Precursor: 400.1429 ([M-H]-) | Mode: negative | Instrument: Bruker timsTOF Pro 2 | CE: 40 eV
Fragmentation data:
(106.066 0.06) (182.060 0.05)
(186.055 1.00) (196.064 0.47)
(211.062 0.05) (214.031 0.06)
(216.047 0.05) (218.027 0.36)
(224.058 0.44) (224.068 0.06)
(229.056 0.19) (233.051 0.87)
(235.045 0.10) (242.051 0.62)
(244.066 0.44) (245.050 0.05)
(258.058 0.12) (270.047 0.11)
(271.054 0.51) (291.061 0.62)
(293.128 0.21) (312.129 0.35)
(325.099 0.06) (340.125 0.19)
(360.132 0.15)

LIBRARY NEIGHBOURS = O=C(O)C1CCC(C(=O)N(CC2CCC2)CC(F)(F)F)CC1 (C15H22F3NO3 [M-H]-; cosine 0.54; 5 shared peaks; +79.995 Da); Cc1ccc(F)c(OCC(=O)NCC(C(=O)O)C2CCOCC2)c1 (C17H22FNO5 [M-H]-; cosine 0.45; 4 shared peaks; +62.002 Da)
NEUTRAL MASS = 401.1497
CANDIDATE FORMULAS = C12H28N5O6PS (+1.0 ppm), C17H22F3N5OS (+1.1 ppm), C14H29ClFN5OS2 (+3.9 ppm), C14H29ClN3O6P (+4.8 ppm); 115 CHNOPSFCl formulas within 10 ppm
FORMULA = C17H22F3N5OS
FRAGMENTS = 244.066 C11H10N5S-, 242.051 C11H8N5S-, 233.051 C10H9N4OS-
SMILES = CSc1nc2nc(C)c(CC(=O)N(CC(F)(F)F)C(C)C3CC3)c(C)n2n1
